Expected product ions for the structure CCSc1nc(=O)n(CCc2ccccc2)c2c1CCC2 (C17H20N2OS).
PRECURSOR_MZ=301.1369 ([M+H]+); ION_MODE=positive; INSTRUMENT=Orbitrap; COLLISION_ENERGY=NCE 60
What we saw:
62.0181=0.03
77.0381=0.02
79.0539=0.14
91.0539=0.41
95.0488=0.04
103.0538=0.10
105.0695=1.00
126.0367=0.04
152.0164=0.02
169.0428=0.26
197.0741=0.08
